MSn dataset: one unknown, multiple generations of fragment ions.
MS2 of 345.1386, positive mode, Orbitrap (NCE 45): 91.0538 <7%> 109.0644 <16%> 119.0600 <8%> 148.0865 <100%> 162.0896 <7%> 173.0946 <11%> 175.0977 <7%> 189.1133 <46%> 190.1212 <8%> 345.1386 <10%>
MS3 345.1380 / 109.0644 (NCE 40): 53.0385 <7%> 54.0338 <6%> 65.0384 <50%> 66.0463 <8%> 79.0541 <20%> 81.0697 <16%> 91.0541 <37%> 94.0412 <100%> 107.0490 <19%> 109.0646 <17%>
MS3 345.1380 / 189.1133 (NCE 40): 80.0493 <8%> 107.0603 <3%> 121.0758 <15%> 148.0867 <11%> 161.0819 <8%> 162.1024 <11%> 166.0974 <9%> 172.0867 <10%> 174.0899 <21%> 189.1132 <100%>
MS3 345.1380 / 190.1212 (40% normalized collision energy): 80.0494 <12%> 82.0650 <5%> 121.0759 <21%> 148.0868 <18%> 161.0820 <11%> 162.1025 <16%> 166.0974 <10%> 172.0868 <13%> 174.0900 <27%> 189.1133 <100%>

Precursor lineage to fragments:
C17H21N4O2S+, minus C7H8O2S gives C10H13N4+
C17H21N4O2S+, minus C7H7O2S gives C10H14N4+
Adduct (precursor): [M+H]+
Write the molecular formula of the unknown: C17H20N4O2S
Compound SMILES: Cc1cccc(S(=O)(=O)NCCCc2cnc3cc(C)nn3c2)c1
